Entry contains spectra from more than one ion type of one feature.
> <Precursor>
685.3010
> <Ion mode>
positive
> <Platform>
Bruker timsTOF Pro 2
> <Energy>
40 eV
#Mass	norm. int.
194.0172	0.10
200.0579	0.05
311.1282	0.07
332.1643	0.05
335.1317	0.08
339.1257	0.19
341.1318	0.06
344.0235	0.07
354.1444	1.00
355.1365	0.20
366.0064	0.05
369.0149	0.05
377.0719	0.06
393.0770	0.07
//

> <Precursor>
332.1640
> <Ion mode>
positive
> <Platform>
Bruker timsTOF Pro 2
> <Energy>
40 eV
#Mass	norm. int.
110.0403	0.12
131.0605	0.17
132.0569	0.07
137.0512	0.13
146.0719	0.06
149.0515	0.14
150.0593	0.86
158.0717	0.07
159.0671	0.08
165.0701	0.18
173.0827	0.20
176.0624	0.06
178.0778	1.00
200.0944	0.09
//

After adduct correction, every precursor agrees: 331.1559 from 685.3010 as [2M+Na]+, 331.1567 from 332.1640 as [M+H]+.
Q: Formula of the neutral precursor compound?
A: C15H18FN7O
Q: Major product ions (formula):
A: from the [2M+Na]+ precursor, 354.1444 C15H18FN7NaO+
Q: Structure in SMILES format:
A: CCCCc1nc(CNc2ccc(F)c(-n3nnnc3C)c2)no1
Q: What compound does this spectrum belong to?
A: N-[(5-butyl-1,2,4-oxadiazol-3-yl)methyl]-4-fluoro-3-(5-methyl-1H-1,2,3,4-tetrazol-1-yl)aniline
